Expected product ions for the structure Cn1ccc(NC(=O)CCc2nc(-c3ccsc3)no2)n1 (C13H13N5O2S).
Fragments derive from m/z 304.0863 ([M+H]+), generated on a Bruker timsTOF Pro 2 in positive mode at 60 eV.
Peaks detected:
81.045 <11> = C4H5N2+;
98.006 <7>;
98.072 <37> = C4H8N3+;
100.021 <11>;
108.056 <30> = C5H6N3+;
109.011 <7>;
110.006 <12>;
110.071 <7> = C5H8N3+;
124.051 <9> = C5H6N3O+;
125.017 <17> = C5H5N2S+;
134.072 <100> = C7H8N3+;
136.022 <19>
CCS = 169.8
